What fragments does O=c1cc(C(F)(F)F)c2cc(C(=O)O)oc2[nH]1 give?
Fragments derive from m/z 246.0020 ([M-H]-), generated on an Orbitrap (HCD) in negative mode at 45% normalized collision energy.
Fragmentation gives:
(154.011 100) C7H2F2NO-, (174.017 22) C7H3F3NO-, (159.006 11), (202.012 10) C8H3F3NO2-, (134.005 10), (158.022 8) C7H3F3N-, (41.998 4) CNO-, (182.006 3) C8H2F2NO2-, (106.010 3), (118.010 3), (89.998 2)
